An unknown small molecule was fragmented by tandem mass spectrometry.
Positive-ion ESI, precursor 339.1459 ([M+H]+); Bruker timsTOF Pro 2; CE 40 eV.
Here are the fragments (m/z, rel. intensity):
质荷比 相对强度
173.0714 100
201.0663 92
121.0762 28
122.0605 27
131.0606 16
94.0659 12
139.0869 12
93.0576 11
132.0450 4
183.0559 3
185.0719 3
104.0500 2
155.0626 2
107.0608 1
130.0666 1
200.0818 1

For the [M+H]+ case the neutral comes to 339.1459 - 1.0073 = 338.1386 Da.
Searched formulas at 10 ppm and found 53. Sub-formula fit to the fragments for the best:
C18H18N4O3 +2.2 ppm, 99%
C12H19N8O2P +5.2 ppm, 100%
C11H15FN10O2 +6.7 ppm, 100%
Parsimony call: C18H18N4O3 (+2.2 ppm, RDBE 12) beats C12H19N8O2P, which covers the fragments equally but needs more heteroatom kinds.
Candidate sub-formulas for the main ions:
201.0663 C11H9N2O2+, loss of C7H10N2O
173.0714 C10H9N2O+, loss of C8H10N2O2
139.0869 C7H11N2O+, loss of C11H8N2O2
131.0606 C8H7N2+, loss of C10H12N2O3
122.0605 C7H8NO+, loss of C11H11N3O2
121.0762 C7H9N2+, loss of C11H10N2O3
94.0659 C6H8N+, loss of C12H11N3O3
Explained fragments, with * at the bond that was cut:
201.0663 *C(=O)CCc1nc2ccccc2c(=O)[nH]1
173.0714 *CCc1nc2ccccc2c(=O)[nH]1
139.0869 *NC(CO)c1ccccn1
122.0605 *C(CO)c1ccccn1
Which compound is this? N-[2-hydroxy-1-(pyridin-2-yl)ethyl]-3-(4-oxo-3,4-dihydroquinazolin-2-yl)propanamide, C18H18N4O3, SMILES O=C(CCc1nc2ccccc2c(=O)[nH]1)NC(CO)c1ccccn1.
